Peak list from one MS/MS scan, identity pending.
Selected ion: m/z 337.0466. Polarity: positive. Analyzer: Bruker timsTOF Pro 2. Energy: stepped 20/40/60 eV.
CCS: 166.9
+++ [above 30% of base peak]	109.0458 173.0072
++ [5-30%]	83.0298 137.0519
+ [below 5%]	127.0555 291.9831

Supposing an [M+H]+ ion, M works out to 337.0466 - 1.0073 = 336.0393 Da.
formula_candidates=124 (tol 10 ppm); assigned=C12H11F3N2O4S; error=+0.5 ppm; rdbe=7
Major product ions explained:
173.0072 C7H6FO2S+, loss of C5H6F2N2O2
137.0519 C4H7F2N2O+, loss of C8H5FO3S
Bond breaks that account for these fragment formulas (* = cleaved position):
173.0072 *S(=O)(=O)c1ccc(F)c(C)c1
Our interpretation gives N-[3-(difluoromethoxy)-5-methyl-1,2-oxazol-4-yl]-4-fluoro-3-methylbenzene-1-sulfonamide (C12H11F3N2O4S): Cc1cc(S(=O)(=O)Nc2c(OC(F)F)noc2C)ccc1F
